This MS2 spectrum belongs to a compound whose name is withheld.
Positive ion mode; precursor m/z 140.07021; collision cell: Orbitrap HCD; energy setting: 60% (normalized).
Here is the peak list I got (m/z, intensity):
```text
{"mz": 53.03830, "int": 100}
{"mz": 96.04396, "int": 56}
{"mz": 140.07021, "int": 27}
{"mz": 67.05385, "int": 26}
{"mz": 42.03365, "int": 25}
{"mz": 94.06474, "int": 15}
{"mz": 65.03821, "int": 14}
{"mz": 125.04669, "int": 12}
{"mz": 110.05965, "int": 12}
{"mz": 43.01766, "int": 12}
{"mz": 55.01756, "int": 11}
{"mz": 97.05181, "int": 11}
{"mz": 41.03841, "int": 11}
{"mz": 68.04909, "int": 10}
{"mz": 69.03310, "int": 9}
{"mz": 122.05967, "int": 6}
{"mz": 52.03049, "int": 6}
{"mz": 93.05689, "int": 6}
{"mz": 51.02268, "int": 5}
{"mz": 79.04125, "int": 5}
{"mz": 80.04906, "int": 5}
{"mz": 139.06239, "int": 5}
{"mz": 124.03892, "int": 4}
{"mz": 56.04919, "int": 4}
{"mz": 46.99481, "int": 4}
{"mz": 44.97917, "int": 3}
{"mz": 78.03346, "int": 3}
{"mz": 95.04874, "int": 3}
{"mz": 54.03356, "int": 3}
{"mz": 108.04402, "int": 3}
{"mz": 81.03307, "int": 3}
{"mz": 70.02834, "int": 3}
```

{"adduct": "[M+H]+", "neutral_mass": "139.0633", "precursor_ion": "C7H10NO2+", "fragments": "125.04669 C6H7NO2+; 122.05967 C7H8NO+; 110.05965 C6H8NO+; 97.05181 C5H7NO+; 96.04396 C5H6NO+; 94.06474 C6H8N+; 93.05689 C6H7N+; 68.04909 C4H6N+", "neutral_losses": "CH3 (a methyl radical) to 125.04669, H2O (water) to 122.05967, CH2O (formaldehyde) to 110.05965", "formula": "C7H9NO2", "rdbe": "4", "class": "Pyridines and derivatives / Methylpyridines", "groups": "phenol; pyridine", "smiles": "Cc1c(O)c(=O)ccn1C", "name": "deferiprone"}
